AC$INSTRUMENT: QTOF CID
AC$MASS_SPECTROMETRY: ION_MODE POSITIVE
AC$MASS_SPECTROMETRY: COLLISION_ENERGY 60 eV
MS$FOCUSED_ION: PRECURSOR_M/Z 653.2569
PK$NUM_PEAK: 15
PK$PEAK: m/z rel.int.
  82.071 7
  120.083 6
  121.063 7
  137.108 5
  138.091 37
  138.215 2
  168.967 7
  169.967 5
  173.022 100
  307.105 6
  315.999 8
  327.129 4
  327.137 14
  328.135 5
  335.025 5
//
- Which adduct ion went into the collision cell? [2M+H]+
- So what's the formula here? C16H17F3N2O2
- Fragmentation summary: 138.091 C8H12NO+; 121.063 C8H9O+
- Annotation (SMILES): O=C1CCC(NC(=O)c2cccc(C(F)F)c2F)C2(CCC2)N1
